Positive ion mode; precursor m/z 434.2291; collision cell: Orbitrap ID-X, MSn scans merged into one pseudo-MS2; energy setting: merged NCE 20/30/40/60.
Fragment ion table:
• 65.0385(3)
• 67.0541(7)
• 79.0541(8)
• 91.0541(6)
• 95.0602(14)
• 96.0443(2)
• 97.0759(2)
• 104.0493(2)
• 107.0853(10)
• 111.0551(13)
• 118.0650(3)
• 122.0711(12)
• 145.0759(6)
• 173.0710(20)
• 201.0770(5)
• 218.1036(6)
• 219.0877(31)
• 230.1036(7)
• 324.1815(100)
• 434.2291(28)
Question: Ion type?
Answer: [M+H]+
Question: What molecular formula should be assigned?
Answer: C23H27N7O2
Question: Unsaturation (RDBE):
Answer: 14
Question: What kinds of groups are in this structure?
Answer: amide; pyrrolidine; pyrazole; pyrimidine
Question: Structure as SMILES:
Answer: c1c(C)nn(-c2ccc(C(=O)N3CC4CCCC4(COc4ncc(C)cn4)C3)nn2)c1C
